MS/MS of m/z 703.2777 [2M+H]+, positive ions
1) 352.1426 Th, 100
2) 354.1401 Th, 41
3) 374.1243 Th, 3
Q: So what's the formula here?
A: C17H22ClN3O3
Q: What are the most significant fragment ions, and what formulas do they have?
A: 352.1426 C17H23ClN3O3+
Q: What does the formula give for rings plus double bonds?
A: 8
Q: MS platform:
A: Bruker timsTOF Pro 2
Q: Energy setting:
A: 20 eV
Q: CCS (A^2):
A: 252.1
